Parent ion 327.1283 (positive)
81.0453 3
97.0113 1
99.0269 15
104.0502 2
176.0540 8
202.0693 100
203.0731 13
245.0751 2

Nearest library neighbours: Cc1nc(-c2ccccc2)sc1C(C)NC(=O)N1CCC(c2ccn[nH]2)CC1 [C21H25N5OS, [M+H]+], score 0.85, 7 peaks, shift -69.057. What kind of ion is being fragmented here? [M+H]+. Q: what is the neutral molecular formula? C17H18N4OS. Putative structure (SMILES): Cc1nc(-c2ccccc2)sc1C(C)NC(=O)Cn1cccn1. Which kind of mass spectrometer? Bruker timsTOF Pro 2. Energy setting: 40 eV. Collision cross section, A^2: 179.2.
